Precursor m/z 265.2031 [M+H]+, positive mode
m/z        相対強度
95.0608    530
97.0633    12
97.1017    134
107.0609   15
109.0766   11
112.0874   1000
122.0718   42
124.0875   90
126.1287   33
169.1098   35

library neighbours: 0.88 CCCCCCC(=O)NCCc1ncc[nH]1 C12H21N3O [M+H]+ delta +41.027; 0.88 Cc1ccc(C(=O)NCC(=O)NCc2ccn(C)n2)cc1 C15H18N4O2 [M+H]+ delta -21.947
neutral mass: 264.1950
formula: C14H24N4O
smiles: C1CCC(C)(C)C1NCC(=O)Nc1c(C)n[nH]c1C
instrument: Bruker timsTOF Pro 2
collision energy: 40 eV
ccs: 169.5
